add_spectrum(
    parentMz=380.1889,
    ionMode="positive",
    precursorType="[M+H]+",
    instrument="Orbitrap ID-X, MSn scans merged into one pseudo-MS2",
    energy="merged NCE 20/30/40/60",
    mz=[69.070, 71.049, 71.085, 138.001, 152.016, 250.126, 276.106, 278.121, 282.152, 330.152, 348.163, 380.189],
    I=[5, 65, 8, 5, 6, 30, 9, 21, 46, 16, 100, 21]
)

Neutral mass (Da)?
379.1817
Chemical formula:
C20H29NO4S
Degrees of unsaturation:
7
Detected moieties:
ester; amide; methoxy; thiophene
Predicted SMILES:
CCC(C)(C)C1CCc2c(sc(NC(=O)C3CCCO3)c2C(=O)OC)C1
